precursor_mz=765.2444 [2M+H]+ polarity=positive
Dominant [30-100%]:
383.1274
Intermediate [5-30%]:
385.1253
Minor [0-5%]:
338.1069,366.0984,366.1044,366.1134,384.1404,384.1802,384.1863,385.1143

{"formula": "C20H19ClN4O2", "instrument": "Bruker timsTOF Pro 2", "collision_energy": "40 eV", "ccs": "271.8"}
